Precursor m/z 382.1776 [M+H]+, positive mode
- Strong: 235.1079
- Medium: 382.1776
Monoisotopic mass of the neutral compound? 381.1689. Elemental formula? C21H23N3O4. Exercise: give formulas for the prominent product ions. 235.1079 C12H15N2O3+. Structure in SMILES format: O=C(NCCc1ccccc1)NCC1CC(=O)N(c2ccc3c(c2)OCO3)C1. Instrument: Orbitrap ID-X. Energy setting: NCE 15.
